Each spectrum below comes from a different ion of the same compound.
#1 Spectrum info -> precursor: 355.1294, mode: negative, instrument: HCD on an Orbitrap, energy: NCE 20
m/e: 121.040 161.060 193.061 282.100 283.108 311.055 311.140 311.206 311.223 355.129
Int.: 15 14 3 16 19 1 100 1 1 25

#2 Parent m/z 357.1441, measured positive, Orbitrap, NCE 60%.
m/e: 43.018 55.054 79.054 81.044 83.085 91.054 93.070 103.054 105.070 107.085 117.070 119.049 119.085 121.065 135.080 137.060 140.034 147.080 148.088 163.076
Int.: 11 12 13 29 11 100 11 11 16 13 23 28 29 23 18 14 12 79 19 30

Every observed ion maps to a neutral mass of 356.1367 from 355.1294 as [M-H]-; 356.1368 from 357.1441 as [M+H]+.
Formula: C19H20N2O5
Fragments: from the [M+H]+ precursor, 163.076 C10H11O2+; 147.080 C10H11O+; 119.085 C9H11+; 119.049 C8H7O+; 91.054 C7H7+
Smiles: CCOc1cc2c(cc1CNC(=O)c1cccc(C(=O)O)n1)OC(C)C2
